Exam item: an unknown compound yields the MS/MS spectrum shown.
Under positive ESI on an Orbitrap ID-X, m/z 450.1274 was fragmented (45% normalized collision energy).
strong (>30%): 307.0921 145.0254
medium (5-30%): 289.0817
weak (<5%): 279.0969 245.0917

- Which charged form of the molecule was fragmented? [M+H]+
- What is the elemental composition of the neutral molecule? C21H18F3N3O5
- Name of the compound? Bictegravir
- Give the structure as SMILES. O=C(NCc1c(F)cc(F)cc1F)c1cn2c(c(O)c1=O)C(=O)N1C3CCC(C3)OC1C2
